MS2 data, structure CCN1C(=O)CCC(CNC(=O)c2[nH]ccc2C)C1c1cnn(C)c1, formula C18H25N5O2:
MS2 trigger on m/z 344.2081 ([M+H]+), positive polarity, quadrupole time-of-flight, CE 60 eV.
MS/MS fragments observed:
Product m/z	Relative	assignment
133.077	1.00	C8H9N2+
121.077	0.52	C7H9N2+
108.045	0.24	C6H6NO+
94.066	0.21	C6H8N+
106.065	0.17	C7H8N+
92.050	0.12	C6H6N+
95.062	0.11	C5H7N2+
116.051	0.11	C8H6N+
80.050	0.08	C5H6N+
77.039	0.08
120.070	0.07	C7H8N2+
122.074	0.07	C6H8N3+
79.054	0.06
105.045	0.06	C6H5N2+
117.057	0.06	C8H7N+
163.087	0.05	C9H11N2O+
118.052	0.05	C7H6N2+
132.082	0.05	C9H10N+
122.098	0.05	C8H12N+
CCS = 267.8
